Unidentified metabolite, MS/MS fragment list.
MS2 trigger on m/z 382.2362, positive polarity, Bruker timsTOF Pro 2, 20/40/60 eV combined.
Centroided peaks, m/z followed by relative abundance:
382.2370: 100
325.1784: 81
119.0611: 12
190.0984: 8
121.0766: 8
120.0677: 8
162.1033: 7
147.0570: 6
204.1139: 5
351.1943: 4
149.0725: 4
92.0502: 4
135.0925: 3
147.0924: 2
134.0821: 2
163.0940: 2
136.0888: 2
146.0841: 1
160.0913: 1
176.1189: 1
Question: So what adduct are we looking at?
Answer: [M+H]+
Question: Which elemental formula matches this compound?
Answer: C20H27N7O
Question: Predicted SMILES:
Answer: Cc1nccnc1N1CCN(C(=O)c2ccnc(N3CCN(C)CC3)c2)CC1
